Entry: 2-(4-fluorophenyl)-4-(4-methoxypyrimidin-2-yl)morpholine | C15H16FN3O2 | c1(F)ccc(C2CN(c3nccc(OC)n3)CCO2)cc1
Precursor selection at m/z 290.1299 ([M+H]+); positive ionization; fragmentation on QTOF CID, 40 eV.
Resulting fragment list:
m/z|Relative|annotation
83.0613|179|C4H7N2+
95.0620|106|
96.0445|90|
109.0412|1000|
120.0554|134|C6H6N3+
137.0593|187|
147.0614|103|C10H8F+
150.0668|287|
152.0824|446|
214.0770|81|C12H9FN3+
244.0879|231|C13H11FN3O+
272.1170|67|C15H15FN3O+
